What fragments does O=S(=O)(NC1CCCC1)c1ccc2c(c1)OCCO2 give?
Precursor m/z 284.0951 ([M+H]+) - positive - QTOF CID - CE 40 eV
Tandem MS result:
S (30-100%): m/z 135.0448, 107.0141
M (5-30%): m/z 199.0125, 163.0517, 151.0389
W (0-5%): m/z 170.0702, 80.0250, 121.0277, 79.0559
CCS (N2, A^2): 162.1
